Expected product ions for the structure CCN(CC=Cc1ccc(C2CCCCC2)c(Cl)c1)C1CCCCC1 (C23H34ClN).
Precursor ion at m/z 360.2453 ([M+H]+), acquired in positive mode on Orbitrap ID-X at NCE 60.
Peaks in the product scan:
44.0493:0.02 "C2H6N+"
55.0540:1.00 "C4H7+"
83.0853:0.54 "C6H11+"
115.0541:0.10 "C9H7+"
116.0619:0.12 "C9H8+"
151.0309:0.65 "C9H8Cl+"
